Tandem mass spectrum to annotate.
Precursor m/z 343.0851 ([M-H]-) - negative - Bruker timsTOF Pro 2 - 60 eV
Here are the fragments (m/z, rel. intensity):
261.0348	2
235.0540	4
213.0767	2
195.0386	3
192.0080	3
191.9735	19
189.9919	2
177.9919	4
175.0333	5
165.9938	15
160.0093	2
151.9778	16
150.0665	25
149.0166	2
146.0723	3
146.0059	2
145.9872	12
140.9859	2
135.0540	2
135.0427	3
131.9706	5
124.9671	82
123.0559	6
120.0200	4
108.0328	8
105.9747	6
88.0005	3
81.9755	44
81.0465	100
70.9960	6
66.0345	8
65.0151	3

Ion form [M-H]-; neutral M computed as 343.0851 + 1.0073 = 344.0924.
Of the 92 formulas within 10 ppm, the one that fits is C14H15F3N4OS (+1.5 ppm, RDBE 8).
Here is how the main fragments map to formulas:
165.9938 C5H3F3NS-, loss of C9H11N3O
151.9778 C4HF3NS-, loss of C10H13N3O
150.0665 C7H8N3O-, loss of C7H6F3NS
145.9872 C5H2F2NS-, loss of C9H12FN3O
81.9755 C3NS-, loss of C11H14F3N3O
Substructure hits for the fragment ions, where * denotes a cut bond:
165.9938 *C(*)c1nc(C(F)(F)F)cs1
151.9778 *c1nc(C(F)(F)F)cs1
81.9755 *c1csc(*)n1
The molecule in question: 1-(3-methyl-1H-pyrazole-5-carbonyl)-4-[4-(trifluoromethyl)-1,3-thiazol-2-yl]piperidine (C14H15F3N4OS), SMILES Cc1cc(C(=O)N2CCC(c3nc(C(F)(F)F)cs3)CC2)[nH]n1.
